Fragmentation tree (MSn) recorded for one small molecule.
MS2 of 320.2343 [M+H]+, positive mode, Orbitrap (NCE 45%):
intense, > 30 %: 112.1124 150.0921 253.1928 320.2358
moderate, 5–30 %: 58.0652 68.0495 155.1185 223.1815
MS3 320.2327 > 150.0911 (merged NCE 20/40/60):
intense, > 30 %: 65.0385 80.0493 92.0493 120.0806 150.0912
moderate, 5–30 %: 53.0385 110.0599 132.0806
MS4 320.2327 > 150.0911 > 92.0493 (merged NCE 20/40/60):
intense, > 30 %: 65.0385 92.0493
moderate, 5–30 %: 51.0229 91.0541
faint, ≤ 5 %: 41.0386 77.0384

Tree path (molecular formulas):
C18H30N3O2+ -(C9H18N2O)-> C9H12NO+ -(C3H6O)-> C6H6N+
formula: C18H29N3O2
smiles: CCN1CCCC1CNC(=O)CC1(n2cccc2)CCOCC1
name: N-[(1-ethyl-2-pyrrolidinyl)methyl]-2-[4-(1H-pyrrol-1-yl)tetrahydro-2H-pyran-4-yl]acetamide
